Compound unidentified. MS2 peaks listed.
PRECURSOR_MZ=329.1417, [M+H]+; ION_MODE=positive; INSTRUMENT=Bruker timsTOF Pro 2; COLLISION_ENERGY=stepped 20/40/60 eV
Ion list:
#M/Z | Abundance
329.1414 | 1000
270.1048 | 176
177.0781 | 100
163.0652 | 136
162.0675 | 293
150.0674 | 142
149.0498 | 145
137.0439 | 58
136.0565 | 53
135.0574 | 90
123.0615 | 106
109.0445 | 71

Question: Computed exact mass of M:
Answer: 328.1336
Question: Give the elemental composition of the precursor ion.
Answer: C17H18FN4O2+
Question: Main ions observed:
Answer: 270.1048 C15H13FN3O+, 123.0615 C8H8F+, 109.0445 C7H6F+
Question: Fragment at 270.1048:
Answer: C15H13FN3O+
Question: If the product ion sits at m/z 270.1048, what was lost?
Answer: C2H5NO
Question: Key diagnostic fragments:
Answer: 109.0445 = fluorobenzyl
Question: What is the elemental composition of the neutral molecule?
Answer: C17H17FN4O2
Question: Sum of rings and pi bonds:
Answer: 11
Question: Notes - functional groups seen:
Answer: aniline nitrogen, benzene ring, morpholine, pyrimidine, aryl fluoride
Question: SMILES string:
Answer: Cc1cc(C2CN(c3ncnc4onc(C)c34)CCO2)ccc1F
